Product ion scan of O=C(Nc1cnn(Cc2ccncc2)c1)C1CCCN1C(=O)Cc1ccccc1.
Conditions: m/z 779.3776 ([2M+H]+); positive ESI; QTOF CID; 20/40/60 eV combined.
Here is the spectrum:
70.066:3 188.107:60 216.102:24 272.152:4 390.192:100
Ion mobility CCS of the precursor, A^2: 270.9
